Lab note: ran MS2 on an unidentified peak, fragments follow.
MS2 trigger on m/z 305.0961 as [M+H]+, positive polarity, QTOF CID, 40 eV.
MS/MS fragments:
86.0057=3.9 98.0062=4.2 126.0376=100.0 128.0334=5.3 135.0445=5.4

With [M+H]+ as the ion type, we get M = 305.0961 - 1.0073 = 304.0888.
59 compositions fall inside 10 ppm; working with C15H16N2O3S (+2.2 ppm; RDBE 9).
Fragment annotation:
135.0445 C8H7O2+, loss of C7H10N2OS
126.0376 C6H8NS+, loss of C9H9NO3
86.0057 C3H4NS+, loss of C12H13NO3
Q: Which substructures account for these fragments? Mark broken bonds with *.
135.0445 *Cc1ccc(C(=O)O)cc1
126.0376 *C(C)(C)c1nccs1
86.0057 *c1nccs1
This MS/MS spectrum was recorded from CC(C)(NC(=O)Cc1ccc(C(=O)O)cc1)c1nccs1, which has the formula C15H16N2O3S.
